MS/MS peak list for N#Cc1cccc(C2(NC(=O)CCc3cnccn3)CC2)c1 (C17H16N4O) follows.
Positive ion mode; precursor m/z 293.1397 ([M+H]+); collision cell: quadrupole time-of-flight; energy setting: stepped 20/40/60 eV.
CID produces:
30-100%: 107.061 [C6H7N2+],135.056 [C7H7N2O+]. 5-30%: 79.030 [C4H3N2+],293.140 [C17H17N4O+]. 0-5%: 80.050 [C5H6N+],106.053 [C6H6N2+],115.055 [C9H7+],142.066 [C10H8N+].
Ion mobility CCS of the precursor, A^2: 168.6
